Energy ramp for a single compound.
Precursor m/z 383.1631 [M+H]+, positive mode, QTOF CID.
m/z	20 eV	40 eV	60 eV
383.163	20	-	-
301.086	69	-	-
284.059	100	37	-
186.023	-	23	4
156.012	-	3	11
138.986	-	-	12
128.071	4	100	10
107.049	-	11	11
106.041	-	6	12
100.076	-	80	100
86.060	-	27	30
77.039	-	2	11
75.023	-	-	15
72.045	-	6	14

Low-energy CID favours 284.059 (C12H14NO5S+), whereas high-energy CID favours 100.076 (C5H10NO+).
Write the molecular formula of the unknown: C18H26N2O5S. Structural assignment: C1CCCCC1NS(=O)(=O)c1ccc(OCC(=O)N2CCOCC2)cc1.
